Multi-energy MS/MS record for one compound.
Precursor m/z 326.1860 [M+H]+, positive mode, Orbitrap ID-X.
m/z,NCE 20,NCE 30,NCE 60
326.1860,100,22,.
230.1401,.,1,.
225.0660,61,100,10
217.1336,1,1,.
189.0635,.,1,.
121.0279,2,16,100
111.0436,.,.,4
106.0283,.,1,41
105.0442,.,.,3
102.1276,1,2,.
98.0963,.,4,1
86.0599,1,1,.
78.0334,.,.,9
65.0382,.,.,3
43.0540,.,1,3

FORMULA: C19H23N3O2
SMILES: CCCN(CCC)C(=O)c1ccc(NC(=O)c2ccncc2)cc1
